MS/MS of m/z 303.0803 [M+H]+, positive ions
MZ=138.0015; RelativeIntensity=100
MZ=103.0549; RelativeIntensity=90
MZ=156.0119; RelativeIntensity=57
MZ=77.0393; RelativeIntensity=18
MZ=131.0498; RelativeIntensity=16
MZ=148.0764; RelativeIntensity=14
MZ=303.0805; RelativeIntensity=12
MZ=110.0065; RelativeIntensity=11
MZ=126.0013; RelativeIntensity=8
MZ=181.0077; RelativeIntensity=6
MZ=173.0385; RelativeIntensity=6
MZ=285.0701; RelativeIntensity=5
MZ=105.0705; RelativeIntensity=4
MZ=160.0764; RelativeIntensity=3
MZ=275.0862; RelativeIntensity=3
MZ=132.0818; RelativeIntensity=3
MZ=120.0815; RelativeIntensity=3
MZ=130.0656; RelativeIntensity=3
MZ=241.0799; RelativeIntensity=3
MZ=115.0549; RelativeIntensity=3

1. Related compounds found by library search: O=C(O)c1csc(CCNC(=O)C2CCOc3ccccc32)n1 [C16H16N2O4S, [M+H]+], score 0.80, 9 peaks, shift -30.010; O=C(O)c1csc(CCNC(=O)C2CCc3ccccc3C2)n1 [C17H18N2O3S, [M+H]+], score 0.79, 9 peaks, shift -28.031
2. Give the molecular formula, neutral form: C15H14N2O3S
3. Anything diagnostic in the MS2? 77.0393 = phenyl
4. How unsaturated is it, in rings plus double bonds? 10
5. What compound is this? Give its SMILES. O=C(O)c1csc(CCNC(=O)C2Cc3ccccc32)n1
6. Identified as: 2-[2-({bicyclo[4.2.0]octa-1,3,5-trien-7-yl}formamido)ethyl]-1,3-thiazole-4-carboxylic acid
7. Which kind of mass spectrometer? Bruker timsTOF Pro 2
8. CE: stepped 20/40/60 eV
9. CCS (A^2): 171.9
